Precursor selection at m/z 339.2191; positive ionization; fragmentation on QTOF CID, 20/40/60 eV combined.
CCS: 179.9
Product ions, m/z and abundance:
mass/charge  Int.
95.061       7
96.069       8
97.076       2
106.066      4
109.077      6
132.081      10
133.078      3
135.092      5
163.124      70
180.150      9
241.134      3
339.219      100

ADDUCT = [M+H]+
FORMULA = C20H26N4O
PRECURSOR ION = C20H27N4O+
SMILES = c1cn(C)c(CC2CCN(C3CCc4ccccc4NC3=O)CC2)n1
